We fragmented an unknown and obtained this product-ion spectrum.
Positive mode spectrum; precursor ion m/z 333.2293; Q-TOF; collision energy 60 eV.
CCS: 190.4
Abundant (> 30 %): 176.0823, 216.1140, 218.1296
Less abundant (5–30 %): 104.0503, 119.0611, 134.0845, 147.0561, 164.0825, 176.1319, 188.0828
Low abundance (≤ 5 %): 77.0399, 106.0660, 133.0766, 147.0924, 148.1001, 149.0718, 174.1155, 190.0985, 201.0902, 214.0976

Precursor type [M+H]+; M(neutral) = 333.2293 - 1.0073 = 332.2220 Da.
Note: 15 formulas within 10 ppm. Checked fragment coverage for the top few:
C18H28N4O2 +2.4 ppm, 99%
C13H29ClN8 +5.0 ppm, 55%
C11H25FN10O +7.0 ppm, 53%
C23H28N2 -9.7 ppm, 14%
C16H27F3N4 +9.8 ppm, 81%
m/z 147.0561 -> C8H7N2O+ (from C18H28N4O2); no match within C16H27F3N4.
C18H28N4O2 (+2.4 ppm, RDBE 7) gives the best fit to the product ions.
Peak-by-peak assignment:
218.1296 C12H16N3O+, loss of C6H13NO
216.1140 C12H14N3O+, loss of C6H15NO
188.0828 C10H10N3O+, loss of C8H19NO
176.1319 C11H16N2+, loss of C7H13N2O2
176.0823 C9H10N3O+, loss of C9H19NO
164.0825 C8H10N3O+, loss of C10H19NO
147.0561 C8H7N2O+, loss of C10H22N2O
134.0845 C8H10N2+, loss of C10H19N2O2
119.0611 C7H7N2+, loss of C11H22N2O2
Cleavage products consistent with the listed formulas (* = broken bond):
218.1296 *C(=O)NCc1cc(C)nc(N2CCCC2)c1
216.1140 *C(=O)NCc1cc(C)nc(N2CCCC2)c1
176.1319 *Cc1cc(C)nc(N2CCCC2)c1
147.0561 *C(=O)NCc1cc(*)nc(C)c1
Identified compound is 2,5-dimethyl-N-{[2-methyl-6-(pyrrolidin-1-yl)pyridin-4-yl]methyl}morpholine-4-carboxamide; C18H28N4O2; Cc1cc(CNC(=O)N2CC(C)OCC2C)cc(N2CCCC2)n1
